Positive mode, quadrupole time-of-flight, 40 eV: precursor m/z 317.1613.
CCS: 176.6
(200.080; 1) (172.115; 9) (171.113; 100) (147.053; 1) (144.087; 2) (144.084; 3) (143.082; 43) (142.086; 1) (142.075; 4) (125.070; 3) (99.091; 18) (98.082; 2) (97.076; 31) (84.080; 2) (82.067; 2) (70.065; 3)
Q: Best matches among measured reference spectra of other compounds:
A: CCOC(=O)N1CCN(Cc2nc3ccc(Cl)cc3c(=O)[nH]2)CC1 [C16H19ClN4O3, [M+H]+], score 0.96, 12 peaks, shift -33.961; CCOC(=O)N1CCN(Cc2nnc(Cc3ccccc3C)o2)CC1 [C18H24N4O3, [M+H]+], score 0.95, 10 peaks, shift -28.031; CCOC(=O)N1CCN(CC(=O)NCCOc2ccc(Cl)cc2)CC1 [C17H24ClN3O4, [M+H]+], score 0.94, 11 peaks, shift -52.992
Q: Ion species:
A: [M+H]+
Q: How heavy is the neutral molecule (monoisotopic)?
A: 316.1535
Q: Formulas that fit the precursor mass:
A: C16H20N4O3 (+1.5 ppm), C12H25FO8 (+2.1 ppm), C13H24ClF3N2O (+3.5 ppm), C11H20F4N4O2 (+5.6 ppm), C9H17FN10O2 (+6.4 ppm); 36 CHNOPSFCl formulas within 10 ppm
Q: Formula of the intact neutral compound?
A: C16H20N4O3
Q: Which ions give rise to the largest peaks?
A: 171.113 C8H15N2O2+, 143.082 C6H11N2O2+, 97.076 C5H9N2+
Q: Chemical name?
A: ethyl 4-[(4-oxo-3,4-dihydroquinazolin-2-yl)methyl]piperazine-1-carboxylate
Q: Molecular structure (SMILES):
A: CCOC(=O)N1CCN(Cc2nc3ccccc3c(=O)[nH]2)CC1
